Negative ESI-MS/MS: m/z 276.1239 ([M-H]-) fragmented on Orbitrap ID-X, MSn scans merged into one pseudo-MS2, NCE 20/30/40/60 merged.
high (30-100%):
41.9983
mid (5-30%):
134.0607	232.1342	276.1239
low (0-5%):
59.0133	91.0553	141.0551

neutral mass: 277.1314
precursor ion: C15H18NO4-
diagnostic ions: 41.9983 = cyanate
formula: C15H19NO4
smiles: c1cc(C(=O)NC2(CC(=O)O)CCOCC2)ccc1C
